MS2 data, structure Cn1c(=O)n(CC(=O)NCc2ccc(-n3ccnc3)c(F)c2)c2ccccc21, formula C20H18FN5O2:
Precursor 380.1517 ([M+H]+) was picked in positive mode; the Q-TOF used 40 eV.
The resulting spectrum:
BIG PEAKS: 161.0715 / 175.0672 [C10H8FN2+]
MID-SIZE PEAKS: 148.0561 [C9H7FN+] / 190.0782 [C10H9FN3+] / 192.0936 [C10H11FN3+] / 380.1516 [C20H19FN5O2+]
SMALL PEAKS: 133.0767
CCS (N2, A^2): 194.7
